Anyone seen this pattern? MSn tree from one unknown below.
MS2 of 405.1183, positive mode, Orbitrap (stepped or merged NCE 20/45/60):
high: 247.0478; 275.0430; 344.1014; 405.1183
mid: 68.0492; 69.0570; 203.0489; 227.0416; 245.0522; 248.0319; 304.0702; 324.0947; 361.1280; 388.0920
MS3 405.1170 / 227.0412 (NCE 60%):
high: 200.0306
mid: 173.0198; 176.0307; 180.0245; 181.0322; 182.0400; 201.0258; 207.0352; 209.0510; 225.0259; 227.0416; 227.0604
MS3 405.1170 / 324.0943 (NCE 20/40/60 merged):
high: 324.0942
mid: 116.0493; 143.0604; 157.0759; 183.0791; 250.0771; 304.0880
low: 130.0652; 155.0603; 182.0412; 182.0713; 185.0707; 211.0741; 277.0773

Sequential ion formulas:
C19H16F3N4O3+, minus CH4FNO2 gives C18H12F2N3O+
{"adduct": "[M+H]+", "formula": "C19H15F3N4O3", "class": "Diazanaphthalenes / Naphthyridines", "name": "Tosufloxacin", "smiles": "NC1CCN(c2nc3c(cc2F)c(=O)c(C(=O)O)cn3-c2ccc(F)cc2F)C1"}
